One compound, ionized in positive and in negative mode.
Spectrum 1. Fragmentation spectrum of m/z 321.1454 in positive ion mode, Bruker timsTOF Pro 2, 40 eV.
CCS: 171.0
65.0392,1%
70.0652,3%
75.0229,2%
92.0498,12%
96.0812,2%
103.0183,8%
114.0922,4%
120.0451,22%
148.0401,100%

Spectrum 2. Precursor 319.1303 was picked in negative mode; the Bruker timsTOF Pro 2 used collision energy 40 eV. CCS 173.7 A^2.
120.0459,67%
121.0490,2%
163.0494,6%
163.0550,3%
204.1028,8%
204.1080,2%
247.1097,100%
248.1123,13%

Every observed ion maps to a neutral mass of 320.1381 from 321.1454 as [M+H]+; 320.1376 from 319.1303 as [M-H]-.
What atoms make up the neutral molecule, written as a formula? C16H20N2O5. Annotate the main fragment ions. from the [M+H]+ precursor, 148.0401 C8H6NO2+; 120.0451 C7H6NO+; 114.0922 C6H12NO+; 103.0183 C7H3O+; 92.0498 C6H6N+. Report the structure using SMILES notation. NC(=O)c1cccc(C(=O)N(CCC(=O)O)CC2CCCO2)c1.
